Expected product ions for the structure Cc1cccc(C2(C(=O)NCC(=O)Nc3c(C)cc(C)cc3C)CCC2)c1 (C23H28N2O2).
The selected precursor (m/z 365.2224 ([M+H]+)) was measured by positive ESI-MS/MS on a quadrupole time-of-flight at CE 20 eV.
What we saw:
strong (>30%): 230.118 145.102
medium (5-30%): 202.123 173.097 136.113
weak (<5%): 117.070 193.133
